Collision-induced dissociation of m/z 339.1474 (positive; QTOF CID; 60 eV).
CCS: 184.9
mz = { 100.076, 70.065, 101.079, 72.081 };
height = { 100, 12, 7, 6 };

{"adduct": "[M+H]+", "formula": "C17H23ClN2O3", "precursor_ion": "C17H24ClN2O3+", "fragments": "100.076 C5H10NO+; 72.081 C4H10N+; 70.065 C4H8N+", "smiles": "O=C(CN1CCOCC1)Nc1cc(Cl)ccc1OCC1CCC1"}
